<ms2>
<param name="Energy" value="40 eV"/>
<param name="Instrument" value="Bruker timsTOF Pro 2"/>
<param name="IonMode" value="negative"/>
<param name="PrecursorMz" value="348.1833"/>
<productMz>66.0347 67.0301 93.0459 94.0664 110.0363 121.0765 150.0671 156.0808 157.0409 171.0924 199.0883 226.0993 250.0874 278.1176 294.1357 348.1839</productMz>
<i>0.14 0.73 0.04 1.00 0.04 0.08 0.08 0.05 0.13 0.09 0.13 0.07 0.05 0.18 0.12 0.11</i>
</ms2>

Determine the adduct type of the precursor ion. [M-H]-
What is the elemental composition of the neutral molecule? C20H23N5O
Peak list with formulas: 294.1357 C16H16N5O-, 278.1176 C16H14N4O-, 199.0883 C12H11N2O-, 171.0924 C11H11N2-, 150.0671 C7H8N3O-, 121.0765 C7H9N2-, 94.0664 C6H8N-, 67.0301 C3H3N2-
Calc. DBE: 12
Canonical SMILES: c1(C(C)C)c(NC(=O)c2ccnn2C2CCC2)cnn1-c1ccccc1
